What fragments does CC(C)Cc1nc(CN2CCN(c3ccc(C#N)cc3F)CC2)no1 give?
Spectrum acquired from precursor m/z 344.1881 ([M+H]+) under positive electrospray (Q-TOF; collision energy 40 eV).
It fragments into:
peak_list = [(70.066, 34, "C4H8N+"), (82.066, 3, "C5H8N+"), (134.041, 3, "C8H5FN+"), (147.036, 62, "C8H4FN2+"), (161.052, 3, "C9H6FN2+"), (163.068, 4, "C9H8FN2+"), (175.068, 100, "C10H8FN2+"), (187.067, 5, "C11H8FN2+"), (188.063, 4, "C10H7FN3+"), (190.078, 6, "C10H9FN3+"), (202.079, 10, "C11H9FN3+"), (203.086, 49), (216.094, 4, "C12H11FN3+"), (217.101, 4), (218.110, 65, "C12H13FN3+")]
